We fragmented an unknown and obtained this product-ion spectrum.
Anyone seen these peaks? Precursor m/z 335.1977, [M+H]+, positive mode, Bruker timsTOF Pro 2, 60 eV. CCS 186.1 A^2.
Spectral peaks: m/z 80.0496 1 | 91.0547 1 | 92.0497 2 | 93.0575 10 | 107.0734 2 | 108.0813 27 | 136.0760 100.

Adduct [M+H]+ -> M = 335.1977 - 1.0073 = 334.1904 Da
Elemental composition C18H26N2O4 (+3.5 ppm, RDBE 7), picked from 29 formulas within 10 ppm.
Assign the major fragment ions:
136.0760 C8H10NO+, loss of C10H17NO3
108.0813 C7H10N+, loss of C11H17NO4
93.0575 C6H7N+, loss of C12H20NO4
Fragmentation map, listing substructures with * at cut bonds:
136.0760 *Cc1c(C)cc(C)[nH]c1=O
Identified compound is 2-cycloheptyl-2-[2-(4,6-dimethyl-2-oxo-1,2-dihydropyridin-3-yl)acetamido]acetic acid; C18H26N2O4; O=c1[nH]c(C)cc(C)c1CC(=O)NC(C(=O)O)C1CCCCCC1
